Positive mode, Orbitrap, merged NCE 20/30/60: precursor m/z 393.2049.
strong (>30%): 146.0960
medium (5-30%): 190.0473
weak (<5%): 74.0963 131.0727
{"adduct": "[M]+", "formula": "C23H27N3O3", "precursor_ion": "C23H27N3O3+", "groups": "amide, aniline nitrogen, benzene ring, morpholine", "smiles": "CC(C(=O)NCc1ccc(C(=O)N2CCOCC2)cc1)N1CCc2ccccc21"}
